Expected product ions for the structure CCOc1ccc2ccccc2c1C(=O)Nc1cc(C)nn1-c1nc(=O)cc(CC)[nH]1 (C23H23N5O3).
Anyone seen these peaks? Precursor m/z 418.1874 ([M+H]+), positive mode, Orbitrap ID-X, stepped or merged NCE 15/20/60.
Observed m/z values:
{"mz_array": [199.075,171.044,257.103,181.065,143.049,115.054,418.188,186.066,214.098],
 "intensity_array": [100,84,11,8,7,5,4,4,3],
 "assignment": ["C13H11O2+","C11H7O2+","","C13H9O+","C10H7O+","C9H7+","C23H24N5O3+","C10H8N3O+",""]}
